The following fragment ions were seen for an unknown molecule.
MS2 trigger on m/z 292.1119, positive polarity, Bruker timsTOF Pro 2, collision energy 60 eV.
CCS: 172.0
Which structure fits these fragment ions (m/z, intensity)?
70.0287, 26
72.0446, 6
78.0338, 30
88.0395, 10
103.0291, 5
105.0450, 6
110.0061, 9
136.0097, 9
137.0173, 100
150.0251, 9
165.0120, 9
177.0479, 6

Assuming [M+H]+, what neutral mass results? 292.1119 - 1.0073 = 291.1046 Da.
Candidates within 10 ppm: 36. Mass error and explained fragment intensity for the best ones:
C14H17N3O2S +1.6 ppm, 100%
C11H18FN3O3S -2.3 ppm, 91%
C13H19ClFNO3 +3.0 ppm, 91%
C12H19FNO4P +3.6 ppm, 87%
C9H18ClN7S +4.6 ppm, 76%
Result: C14H17N3O2S explains the most MS/MS signal at +1.6 ppm, RDBE 8.
Product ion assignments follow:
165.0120 C7H5N2OS+, loss of C7H13NO
137.0173 C6H5N2S+, loss of C8H13NO2
88.0395 C3H6NO2+, loss of C11H12N2S
78.0338 C5H4N+, loss of C9H14N2O2S
70.0287 C3H4NO+, loss of C11H14N2OS
Which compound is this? 3-ethyl-3-methyl-4-{[1,3]thiazolo[4,5-c]pyridine-2-carbonyl}morpholine, C14H17N3O2S, SMILES c12cnccc1sc(C(=O)N1CCOCC1(C)CC)n2.
